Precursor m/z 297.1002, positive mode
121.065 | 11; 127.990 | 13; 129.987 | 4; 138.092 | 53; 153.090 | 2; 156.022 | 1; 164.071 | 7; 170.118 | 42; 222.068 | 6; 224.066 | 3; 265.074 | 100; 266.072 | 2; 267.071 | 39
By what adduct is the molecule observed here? [M+H]+. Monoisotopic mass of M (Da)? 296.0928. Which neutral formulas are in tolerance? C14H17ClN2O3 (+0.5 ppm), C10H18FN2O5P (-2.7 ppm), C20H12N2O (-6.9 ppm), C9H17FN4O4S (-8.5 ppm); 39 CHNOPSFCl formulas within 10 ppm. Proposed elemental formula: C14H17ClN2O3. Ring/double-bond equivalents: 7. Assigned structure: COC(=O)C1C2CCC(C2)C1NC(=O)c1cc(Cl)c[nH]1. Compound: methyl 3-(4-chloro-1H-pyrrole-2-amido)bicyclo[2.2.1]heptane-2-carboxylate. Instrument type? Bruker timsTOF Pro 2. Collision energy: 20 eV. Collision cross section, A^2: 167.6.
